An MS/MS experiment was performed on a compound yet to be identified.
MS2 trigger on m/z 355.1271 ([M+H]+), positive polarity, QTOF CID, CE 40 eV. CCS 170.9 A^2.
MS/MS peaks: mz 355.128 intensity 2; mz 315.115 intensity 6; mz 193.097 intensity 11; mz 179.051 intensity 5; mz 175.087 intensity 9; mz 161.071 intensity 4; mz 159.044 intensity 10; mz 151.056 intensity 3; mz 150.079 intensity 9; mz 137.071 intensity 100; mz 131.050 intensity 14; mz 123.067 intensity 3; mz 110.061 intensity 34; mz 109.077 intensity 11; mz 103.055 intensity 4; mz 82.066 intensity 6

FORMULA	C17H17F3N2O3
SMILES	O=c1c2c(ncn1CC(O)COc1ccccc1C(F)(F)F)CCC2
NAME	3-{2-hydroxy-3-[2-(trifluoromethyl)phenoxy]propyl}-3H,4H,5H,6H,7H-cyclopenta[d]pyrimidin-4-one
